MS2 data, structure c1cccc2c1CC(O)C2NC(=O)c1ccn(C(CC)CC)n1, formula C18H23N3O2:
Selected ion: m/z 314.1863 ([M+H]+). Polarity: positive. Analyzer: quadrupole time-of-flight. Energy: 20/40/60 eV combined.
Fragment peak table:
79.0546=4[C6H7+] 95.0245=60[C4H3N2O+] 103.0547=4[C8H7+] 105.0706=15[C8H9+] 115.0549=5[C9H7+] 133.0656=40[C9H9O+] 165.1033=100[C9H13N2O+] 182.1294=42[C9H16N3O+]
CCS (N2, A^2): 179.2
